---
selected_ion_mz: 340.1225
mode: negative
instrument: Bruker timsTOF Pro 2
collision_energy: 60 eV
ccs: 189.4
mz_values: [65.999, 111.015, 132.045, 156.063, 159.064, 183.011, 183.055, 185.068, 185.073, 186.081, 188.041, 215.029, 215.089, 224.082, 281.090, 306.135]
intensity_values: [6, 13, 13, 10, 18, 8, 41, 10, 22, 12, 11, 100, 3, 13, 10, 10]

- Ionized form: [M-H]-
- Proposed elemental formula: C17H19N5OS
- Suggested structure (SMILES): c1(CC)nnc(CSc2nc(=O)c(C)c(-c3ccccc3)[nH]2)n1C
